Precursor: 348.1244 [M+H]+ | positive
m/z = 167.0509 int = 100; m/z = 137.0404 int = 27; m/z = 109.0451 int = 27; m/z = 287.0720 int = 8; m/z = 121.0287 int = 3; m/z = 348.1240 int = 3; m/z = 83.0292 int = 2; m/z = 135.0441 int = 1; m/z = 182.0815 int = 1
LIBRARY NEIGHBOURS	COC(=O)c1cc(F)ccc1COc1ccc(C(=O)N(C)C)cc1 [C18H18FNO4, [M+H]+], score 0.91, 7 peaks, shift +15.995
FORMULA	C18H18FNO5
FRAGMENTS	287.0720 C16H12FO4+, 167.0509 C9H8FO2+, 137.0404 C8H6FO+, 121.0287 C7H5O2+, 109.0451 C7H6F+
GROUPS	ester, amide, alcohol, methoxy, benzene ring, aryl fluoride
NAME	methyl 5-fluoro-2-({4-[(2-hydroxyethyl)carbamoyl]phenoxy}methyl)benzoate
SMILES	COC(=O)c1cc(F)ccc1COc1ccc(C(=O)NCCO)cc1
INSTRUMENT	Bruker timsTOF Pro 2
COLLISION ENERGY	20/40/60 eV combined
CCS	189.4
